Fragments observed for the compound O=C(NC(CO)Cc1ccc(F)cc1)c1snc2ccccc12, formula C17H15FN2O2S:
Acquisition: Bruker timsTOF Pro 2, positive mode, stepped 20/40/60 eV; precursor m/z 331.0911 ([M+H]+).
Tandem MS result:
162.0018 -- 100.0
136.0225 -- 85.3
331.0918 -- 69.3 = C17H16FN2O2S+
134.0069 -- 28.4
109.0461 -- 21.8 = C7H6F+
109.0115 -- 9.0
152.0877 -- 8.0 = C9H11FN+
135.0615 -- 5.9 = C9H8F+
313.0820 -- 5.3 = C17H14FN2OS+
90.0347 -- 4.4
106.9956 -- 3.1
102.0348 -- 2.7
314.0651 -- 2.5 = C17H13FNO2S+
CCS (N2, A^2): 173.0
